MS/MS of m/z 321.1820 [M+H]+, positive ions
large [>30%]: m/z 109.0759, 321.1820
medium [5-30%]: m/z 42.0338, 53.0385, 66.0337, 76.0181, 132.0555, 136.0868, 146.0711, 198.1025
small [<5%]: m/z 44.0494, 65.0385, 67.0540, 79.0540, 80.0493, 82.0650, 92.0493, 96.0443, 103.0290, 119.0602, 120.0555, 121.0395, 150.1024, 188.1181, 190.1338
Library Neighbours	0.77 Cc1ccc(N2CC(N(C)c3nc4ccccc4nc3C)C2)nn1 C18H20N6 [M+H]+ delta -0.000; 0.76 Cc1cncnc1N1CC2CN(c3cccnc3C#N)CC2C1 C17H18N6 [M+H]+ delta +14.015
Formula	C18H20N6
Smiles	Cc1ncnc(N2CC3CN(c4cccc(C#N)n4)CC3C2)c1C
Instrument	Orbitrap ID-X, MSn scans merged into one pseudo-MS2
Collision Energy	merged NCE 20/40/60
